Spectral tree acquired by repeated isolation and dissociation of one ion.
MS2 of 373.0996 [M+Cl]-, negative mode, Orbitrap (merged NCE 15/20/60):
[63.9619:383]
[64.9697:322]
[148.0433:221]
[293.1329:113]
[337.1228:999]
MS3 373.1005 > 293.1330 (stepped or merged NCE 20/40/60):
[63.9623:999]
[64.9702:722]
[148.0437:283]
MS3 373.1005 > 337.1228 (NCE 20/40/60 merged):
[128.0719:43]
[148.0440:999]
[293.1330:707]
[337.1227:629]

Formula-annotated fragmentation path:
C16H22ClN2O4S- -(CHClO2)-> C15H21N2O2S-
C16H22ClN2O4S- -(ClH)-> C16H21N2O4S-
What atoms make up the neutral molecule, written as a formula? C16H22N2O4S
SMILES: O=C(O)C1CCCN(S(=O)(=O)N(Cc2ccccc2)C2CC2)C1
